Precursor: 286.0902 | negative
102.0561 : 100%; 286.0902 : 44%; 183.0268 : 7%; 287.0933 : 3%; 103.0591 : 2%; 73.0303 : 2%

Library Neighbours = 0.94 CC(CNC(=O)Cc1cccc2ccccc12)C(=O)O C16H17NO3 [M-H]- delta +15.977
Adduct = [M-H]-
Neutral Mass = 287.0969
Formula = C13H15F2NO4
Groups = carboxylic acid; amide; benzene ring
Smiles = CC(CNC(=O)Cc1ccc(OC(F)F)cc1)C(=O)O
Instrument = Bruker timsTOF Pro 2
Collision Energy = 20 eV
Ccs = 158.7
